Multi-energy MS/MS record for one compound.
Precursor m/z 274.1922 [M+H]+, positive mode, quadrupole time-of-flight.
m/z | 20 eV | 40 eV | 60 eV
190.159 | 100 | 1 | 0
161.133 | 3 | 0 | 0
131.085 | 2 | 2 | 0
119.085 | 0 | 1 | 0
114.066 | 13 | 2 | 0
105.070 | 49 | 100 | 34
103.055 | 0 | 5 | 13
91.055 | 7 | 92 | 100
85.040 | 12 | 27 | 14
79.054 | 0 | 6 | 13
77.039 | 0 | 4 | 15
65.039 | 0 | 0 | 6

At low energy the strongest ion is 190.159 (C13H20N+), but at high energy 91.055 (C7H7+) outgrows it.
Question: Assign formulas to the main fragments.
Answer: 190.159 C13H20N+, 114.066 C4H8N3O+, 105.070 C8H9+, 103.055 C8H7+, 91.055 C7H7+, 85.040 C3H5N2O+, 79.054 C6H7+, 77.039 C6H5+
Question: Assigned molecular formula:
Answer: C16H23N3O
Question: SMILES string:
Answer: Cc1nnc(CNC(Cc2ccccc2)C(C)(C)C)o1
